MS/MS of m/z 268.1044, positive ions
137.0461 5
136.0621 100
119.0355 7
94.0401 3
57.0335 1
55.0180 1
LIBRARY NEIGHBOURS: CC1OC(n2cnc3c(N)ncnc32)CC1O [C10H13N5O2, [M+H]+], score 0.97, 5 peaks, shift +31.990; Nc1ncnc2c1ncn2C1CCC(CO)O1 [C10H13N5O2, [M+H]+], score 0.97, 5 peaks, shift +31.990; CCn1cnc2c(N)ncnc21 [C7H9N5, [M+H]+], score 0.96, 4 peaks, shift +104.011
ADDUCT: [M+H]+
NEUTRAL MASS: 267.0968
CANDIDATE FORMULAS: C10H19ClFN3S (-0.4 ppm), C10H13N5O4 (+1.4 ppm), C11H9N9 (-3.6 ppm), C13H12F3N3 (-4.5 ppm), C8H18N3O5P (-4.8 ppm); 8 CHNOPSFCl formulas within 5 ppm
FORMULA: C10H13N5O4
DIAGNOSTIC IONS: 136.0621 = protonated adenine
NP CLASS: Carbohydrates > Nucleosides
SMILES: Nc1ncnc2c1ncn2C1OC(CO)C(O)C1O
REPORTED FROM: Crocus sativus, Ophiocordyceps sinensis, Panax ginseng, Isatis tinctoria and 56 more
INSTRUMENT: Orbitrap ID-X
COLLISION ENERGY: 60% (normalized)
